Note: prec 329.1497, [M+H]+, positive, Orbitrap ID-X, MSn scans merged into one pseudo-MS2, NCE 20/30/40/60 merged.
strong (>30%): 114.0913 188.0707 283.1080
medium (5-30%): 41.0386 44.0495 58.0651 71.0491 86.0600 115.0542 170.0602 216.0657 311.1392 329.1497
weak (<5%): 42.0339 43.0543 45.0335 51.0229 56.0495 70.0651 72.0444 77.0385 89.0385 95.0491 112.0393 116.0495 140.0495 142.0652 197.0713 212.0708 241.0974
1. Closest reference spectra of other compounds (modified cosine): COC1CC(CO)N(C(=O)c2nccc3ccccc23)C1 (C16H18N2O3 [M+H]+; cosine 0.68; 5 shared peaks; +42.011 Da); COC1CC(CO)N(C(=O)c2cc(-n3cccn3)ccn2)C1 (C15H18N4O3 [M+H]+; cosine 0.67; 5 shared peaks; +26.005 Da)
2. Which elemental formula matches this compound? C18H20N2O4
3. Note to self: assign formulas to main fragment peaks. 311.1392 C18H19N2O3+; 283.1080 C16H15N2O3+; 188.0707 C11H10NO2+; 114.0913 C6H12NO+; 58.0651 C3H8N+
4. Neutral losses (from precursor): H2O (water) to 311.1392
5. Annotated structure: O=C(c1cc(Oc2ccccc2)ccn1)N1CCOCC1CCO
